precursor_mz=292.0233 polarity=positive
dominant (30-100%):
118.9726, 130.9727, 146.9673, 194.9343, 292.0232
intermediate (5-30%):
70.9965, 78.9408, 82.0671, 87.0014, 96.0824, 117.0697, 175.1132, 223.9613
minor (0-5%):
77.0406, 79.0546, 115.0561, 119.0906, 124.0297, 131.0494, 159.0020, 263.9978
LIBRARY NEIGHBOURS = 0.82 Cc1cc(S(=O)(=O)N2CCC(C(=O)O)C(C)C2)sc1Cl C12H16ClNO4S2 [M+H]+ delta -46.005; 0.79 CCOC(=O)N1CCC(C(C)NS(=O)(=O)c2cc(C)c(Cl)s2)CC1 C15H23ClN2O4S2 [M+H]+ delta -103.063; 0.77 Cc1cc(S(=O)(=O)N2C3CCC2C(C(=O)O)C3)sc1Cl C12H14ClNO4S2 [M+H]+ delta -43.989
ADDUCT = [M+H-H2O]+
FORMULA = C11H16ClNO3S2
PRECURSOR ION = C11H15ClNO2S2+
FRAGMENTS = 194.9343 C5H4ClO2S2+; 130.9727 C5H4ClS+; 118.9726 C4H4ClS+
SMILES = Cc1cc(S(=O)(=O)N2CCCC(C)(O)C2)sc1Cl
INSTRUMENT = Bruker timsTOF Pro 2
COLLISION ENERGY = stepped 20/40/60 eV
CCS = 162.7
